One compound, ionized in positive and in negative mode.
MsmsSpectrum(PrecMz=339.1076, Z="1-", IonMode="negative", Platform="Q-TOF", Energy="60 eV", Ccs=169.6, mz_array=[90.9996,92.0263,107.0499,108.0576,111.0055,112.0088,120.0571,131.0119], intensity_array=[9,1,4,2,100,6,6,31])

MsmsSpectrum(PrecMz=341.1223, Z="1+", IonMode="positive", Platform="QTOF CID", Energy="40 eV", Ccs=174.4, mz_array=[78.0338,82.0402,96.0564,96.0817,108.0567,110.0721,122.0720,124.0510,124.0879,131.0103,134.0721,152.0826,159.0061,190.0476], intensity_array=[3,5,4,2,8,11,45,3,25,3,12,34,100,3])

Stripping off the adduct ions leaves 340.1149 from 339.1076 as [M-H]-; 340.1150 from 341.1223 as [M+H]+.
formula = C15H15F3N4O2
fragments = from the [M-H]- precursor, 131.0119 C6H2F3-, 120.0571 C6H6N3-, 111.0055 C6HF2-
smiles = CN(CC1OCCC1c1ncn[nH]1)C(=O)c1cc(F)c(F)cc1F
name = 2,4,5-trifluoro-N-methyl-N-{[(2S,3S)-3-(1H-1,2,4-triazol-5-yl)oxolan-2-yl]methyl}benzamide
